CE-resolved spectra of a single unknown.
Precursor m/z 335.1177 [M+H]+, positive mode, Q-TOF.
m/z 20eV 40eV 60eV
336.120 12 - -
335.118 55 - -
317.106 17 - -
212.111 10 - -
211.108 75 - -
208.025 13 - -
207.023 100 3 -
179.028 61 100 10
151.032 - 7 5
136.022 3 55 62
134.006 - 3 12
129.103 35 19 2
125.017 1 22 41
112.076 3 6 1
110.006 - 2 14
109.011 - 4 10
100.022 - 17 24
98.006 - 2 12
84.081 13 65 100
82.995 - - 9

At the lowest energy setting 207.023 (C9H7N2O2S+) is the base peak; at the highest, 84.081 (C5H10N+) is.
Question: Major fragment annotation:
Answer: 317.106 C15H17N4O2S+, 207.023 C9H7N2O2S+, 179.028 C8H7N2OS+, 129.103 C6H13N2O+, 125.017 C5H5N2S+, 84.081 C5H10N+
Question: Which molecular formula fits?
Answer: C15H18N4O3S
Question: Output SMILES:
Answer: O=C(CCc1nc(-c2ccsc2)no1)NC1CCCCNC1=O
